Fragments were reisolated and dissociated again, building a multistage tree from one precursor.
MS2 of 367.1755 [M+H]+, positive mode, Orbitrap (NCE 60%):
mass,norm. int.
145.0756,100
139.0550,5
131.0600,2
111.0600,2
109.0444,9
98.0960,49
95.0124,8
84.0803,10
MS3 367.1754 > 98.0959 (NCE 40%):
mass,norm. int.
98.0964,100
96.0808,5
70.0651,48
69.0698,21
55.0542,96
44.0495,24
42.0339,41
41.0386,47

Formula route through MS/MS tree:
C20H23N4O3+ -(C14H11N3O3)-> C6H12N+
{"formula": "C20H22N4O3", "smiles": "O=C(NCc1nc2ccccc2n1CC(=O)N1CCCCC1)c1ccco1"}
